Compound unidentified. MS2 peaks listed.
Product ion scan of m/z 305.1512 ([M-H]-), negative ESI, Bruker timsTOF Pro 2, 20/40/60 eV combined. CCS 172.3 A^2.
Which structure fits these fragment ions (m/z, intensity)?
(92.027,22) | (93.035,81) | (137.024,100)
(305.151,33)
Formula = C16H22N2O4
Name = 4-{2-[(1-methylpiperidin-2-yl)formamido]ethoxy}benzoic acid
Smiles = CN1CCCCC1C(=O)NCCOc1ccc(C(=O)O)cc1
